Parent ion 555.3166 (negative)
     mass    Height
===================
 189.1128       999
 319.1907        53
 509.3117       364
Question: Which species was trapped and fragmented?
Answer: [M+HCOO]-
Question: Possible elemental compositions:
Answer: C18H43F4N8O2P (+0.2 ppm), C27H41F3N4O2 (+0.5 ppm), C24H45ClF6N2 (+1.7 ppm), C28H46O8 (-1.7 ppm), C25H46N6OS2 (+1.9 ppm); 58 CHNOPSFCl formulas within 5 ppm
Question: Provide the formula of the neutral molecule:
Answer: C28H46O8
Question: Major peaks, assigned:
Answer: 509.3117 C28H45O8-, 319.1907 C19H27O4-, 189.1128 C9H17O4-
Question: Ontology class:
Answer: Lipids and lipid-like molecules > Steroids and steroid derivatives > Bile acids, alcohols and derivatives
Question: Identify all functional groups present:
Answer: ketone; alcohol; steroid-type tetracycle
Question: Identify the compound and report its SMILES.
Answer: CC(CC(O)C(C)(O)C1CCC2(O)C3=CC(=O)C4CC(O)C(O)CC4(C)C3CCC12C)C(C)(O)CO
Question: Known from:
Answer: Chenopodium quinoa
Question: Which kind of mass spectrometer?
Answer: Orbitrap ID-X
Question: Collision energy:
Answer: NCE 30
